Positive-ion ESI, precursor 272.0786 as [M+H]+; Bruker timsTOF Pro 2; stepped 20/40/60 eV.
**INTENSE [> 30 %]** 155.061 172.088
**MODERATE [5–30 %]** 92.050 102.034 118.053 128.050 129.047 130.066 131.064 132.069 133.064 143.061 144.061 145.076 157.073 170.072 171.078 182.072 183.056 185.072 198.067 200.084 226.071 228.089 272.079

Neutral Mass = 271.0705
Precursor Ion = C12H10N5O3+
Fragments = 228.089 C11H10N5O+; 130.066 C9H8N+; 102.034 C7H4N+
Neutral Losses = CO2 (carbon dioxide) to 228.089
Formula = C12H9N5O3
Rdbe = 11
Groups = carboxylic acid, lactam, benzene ring
Smiles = O=C1CCC2(C(=O)O)N1c1ccccc1-c1nnnn12
